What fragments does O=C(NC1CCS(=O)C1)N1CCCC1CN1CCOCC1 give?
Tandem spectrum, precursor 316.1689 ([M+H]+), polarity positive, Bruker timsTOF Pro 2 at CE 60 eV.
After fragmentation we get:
large (30-100%): 84.0810 [C5H10N+]
medium (5-30%): 82.0659 [C5H8N+], 85.0104 [C4H5S+], 100.0762 [C5H10NO+], 103.0213 [C4H7OS+], 112.0747 [C6H10NO+], 127.0871 [C6H11N2O+], 139.0862 [C7H11N2O+], 165.1013 [C9H13N2O+], 167.1185 [C9H15N2O+]
small (0-5%): 67.0550 [C5H7+], 82.0278 [C4H4NO+], 86.0178 [C4H6S+], 141.1024 [C7H13N2O+], 146.0284 [C5H8NO2S+], 229.0986
Collision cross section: 173.5
